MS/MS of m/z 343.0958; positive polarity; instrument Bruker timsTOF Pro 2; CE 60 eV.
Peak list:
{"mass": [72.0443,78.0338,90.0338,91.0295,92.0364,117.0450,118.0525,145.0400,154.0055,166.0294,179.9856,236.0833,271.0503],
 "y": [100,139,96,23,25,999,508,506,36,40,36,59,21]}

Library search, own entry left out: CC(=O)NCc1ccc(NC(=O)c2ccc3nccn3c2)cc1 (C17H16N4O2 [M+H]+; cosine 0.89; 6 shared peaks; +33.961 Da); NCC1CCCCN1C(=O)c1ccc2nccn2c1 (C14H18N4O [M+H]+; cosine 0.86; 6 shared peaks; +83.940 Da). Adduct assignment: [M+H]+. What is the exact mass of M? 342.0884. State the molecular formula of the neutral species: C17H15ClN4O2. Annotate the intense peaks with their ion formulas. 145.0400 C8H5N2O+; 118.0525 C7H6N2+; 117.0450 C7H5N2+. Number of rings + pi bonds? 12. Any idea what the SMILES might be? CN(C)C(=O)c1ccc(NC(=O)c2ccc3nccn3c2)cc1Cl.
